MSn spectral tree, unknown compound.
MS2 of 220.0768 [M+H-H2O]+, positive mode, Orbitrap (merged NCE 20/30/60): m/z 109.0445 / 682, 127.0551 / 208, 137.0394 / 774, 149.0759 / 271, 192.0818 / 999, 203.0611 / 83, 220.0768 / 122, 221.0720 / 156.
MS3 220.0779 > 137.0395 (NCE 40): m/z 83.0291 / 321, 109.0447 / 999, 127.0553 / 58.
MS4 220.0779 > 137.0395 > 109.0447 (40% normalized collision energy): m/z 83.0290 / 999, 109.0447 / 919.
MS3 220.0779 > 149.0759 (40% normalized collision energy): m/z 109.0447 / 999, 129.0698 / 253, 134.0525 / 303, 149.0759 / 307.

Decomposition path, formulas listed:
C12H11FNO2+ -(C4H5NO)-> C8H6FO+ -(CO)-> C7H6F+
1. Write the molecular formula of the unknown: C12H12FNO3
2. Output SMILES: Cc1cc(F)cc(C(=O)NC2(C(=O)O)CC2)c1
